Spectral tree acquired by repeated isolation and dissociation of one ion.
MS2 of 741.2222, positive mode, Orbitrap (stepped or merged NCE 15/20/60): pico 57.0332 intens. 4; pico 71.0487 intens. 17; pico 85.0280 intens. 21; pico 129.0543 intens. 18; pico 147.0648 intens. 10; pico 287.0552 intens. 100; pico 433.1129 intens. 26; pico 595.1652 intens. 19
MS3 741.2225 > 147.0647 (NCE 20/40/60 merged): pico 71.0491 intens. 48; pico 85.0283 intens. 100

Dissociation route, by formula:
C33H41O19+ -(C27H30O15)-> C6H11O4+
Question: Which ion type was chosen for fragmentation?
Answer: [M+H]+
Question: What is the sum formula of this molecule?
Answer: C33H40O19
Question: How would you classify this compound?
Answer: Phenylpropanoids and polyketides > Flavonoids
Question: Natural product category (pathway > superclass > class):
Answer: Shikimates and Phenylpropanoids > Flavonoids > Flavonols
Question: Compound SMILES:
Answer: CC1OC(Oc2c(-c3ccc(O)cc3)oc3cc(OC4OC(C)C(O)C(O)C4OC4OC(CO)C(O)C(O)C4O)cc(O)c3c2=O)C(O)C(O)C1O
Question: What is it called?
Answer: Grosvenorine
Question: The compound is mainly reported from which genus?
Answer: Sedum
